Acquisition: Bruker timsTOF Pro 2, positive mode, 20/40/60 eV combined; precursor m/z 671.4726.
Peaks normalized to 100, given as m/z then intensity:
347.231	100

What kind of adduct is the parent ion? [2M+Na]+. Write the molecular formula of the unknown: C18H32N2O3.
